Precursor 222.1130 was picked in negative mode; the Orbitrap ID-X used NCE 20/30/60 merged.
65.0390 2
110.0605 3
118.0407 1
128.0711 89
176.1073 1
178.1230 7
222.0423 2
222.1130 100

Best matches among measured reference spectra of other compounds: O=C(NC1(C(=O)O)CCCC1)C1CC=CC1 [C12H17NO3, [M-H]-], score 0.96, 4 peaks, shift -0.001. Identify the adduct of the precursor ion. [M-H]-. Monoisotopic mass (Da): 223.1208. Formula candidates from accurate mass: C7H18ClN5O (+1.3 ppm), C10H19F2NS (-1.6 ppm), C6H18N5O2P (+2.1 ppm), C12H17NO3 (-2.5 ppm). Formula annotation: C12H17NO3. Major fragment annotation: 178.1230 C11H16NO-; 128.0711 C6H10NO2-; 110.0605 C6H8NO-. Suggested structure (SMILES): O=C(O)C1CCCCN1C(=O)C1CC=CC1.
